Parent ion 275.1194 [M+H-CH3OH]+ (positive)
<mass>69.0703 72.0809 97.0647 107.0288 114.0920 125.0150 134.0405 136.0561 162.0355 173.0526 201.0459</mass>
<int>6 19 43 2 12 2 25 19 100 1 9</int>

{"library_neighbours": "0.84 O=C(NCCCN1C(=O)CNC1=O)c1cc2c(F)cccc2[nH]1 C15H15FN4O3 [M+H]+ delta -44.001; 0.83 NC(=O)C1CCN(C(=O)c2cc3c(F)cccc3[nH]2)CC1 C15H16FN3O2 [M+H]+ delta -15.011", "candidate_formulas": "C8H21ClF2N6O2 (+0.3 ppm), C16H19FN2O3 (+1.2 ppm), C14H24FO4P (-4.2 ppm); 33 CHNOPSFCl formulas within 10 ppm", "formula": "C16H19FN2O3", "fragments": "162.0355 C9H5FNO+, 136.0561 C8H7FN+, 134.0405 C8H5FN+, 97.0647 C6H9O+, 72.0809 C4H10N+", "groups": "ester, amide, methoxy, benzene ring, indole, aryl fluoride", "smiles": "CCC(C)(CC(=O)OC)NC(=O)c1c[nH]c2cc(F)ccc12", "instrument": "Bruker timsTOF Pro 2", "collision_energy": "40 eV", "ccs": "161.3"}
